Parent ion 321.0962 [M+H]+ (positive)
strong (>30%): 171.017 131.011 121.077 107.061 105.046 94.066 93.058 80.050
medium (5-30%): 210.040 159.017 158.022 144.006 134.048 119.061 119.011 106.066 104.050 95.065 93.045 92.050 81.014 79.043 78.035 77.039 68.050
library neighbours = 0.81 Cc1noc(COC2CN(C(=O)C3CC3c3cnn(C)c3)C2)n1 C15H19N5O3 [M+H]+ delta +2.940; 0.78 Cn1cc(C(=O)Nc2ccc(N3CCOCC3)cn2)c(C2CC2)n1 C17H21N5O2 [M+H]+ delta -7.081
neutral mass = 320.0885
formula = C15H11F3N4O
fragments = 171.017 C7H2F3N2+; 131.011 C6H2F3+; 107.061 C6H7N2+; 104.050 C7H6N+; 94.066 C6H8N+
groups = benzene ring; pyrazole; aryl fluoride
smiles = n1(C)cc(C2CC2c2nc(-c3cc(F)c(F)c(F)c3)no2)cn1
instrument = Bruker timsTOF Pro 2
collision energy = 60 eV
ccs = 185.3
